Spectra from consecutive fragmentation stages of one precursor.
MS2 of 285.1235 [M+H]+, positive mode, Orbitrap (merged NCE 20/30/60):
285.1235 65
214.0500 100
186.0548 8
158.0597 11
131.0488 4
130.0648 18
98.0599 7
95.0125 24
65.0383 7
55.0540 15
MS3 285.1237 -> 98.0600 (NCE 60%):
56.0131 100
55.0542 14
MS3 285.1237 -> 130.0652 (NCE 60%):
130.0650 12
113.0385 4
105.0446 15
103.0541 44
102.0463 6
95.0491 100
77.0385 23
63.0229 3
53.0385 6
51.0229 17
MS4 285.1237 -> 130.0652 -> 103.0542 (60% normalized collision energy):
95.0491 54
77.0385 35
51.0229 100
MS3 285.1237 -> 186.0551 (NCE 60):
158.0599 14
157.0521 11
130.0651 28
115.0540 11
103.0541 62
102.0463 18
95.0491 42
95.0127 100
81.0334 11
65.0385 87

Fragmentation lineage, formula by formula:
C16H17N2O3+ -(C11H9NO2)-> C5H8NO+
C16H17N2O3+ -(C7H9NO3)-> C9H8N+ -(CHN)-> C8H7+
C16H17N2O3+ -(C5H9NO)-> C11H8NO2+
Give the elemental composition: C16H16N2O3. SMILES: O=C(Nc1cccc(C(=O)N2CCCC2)c1)c1ccco1.
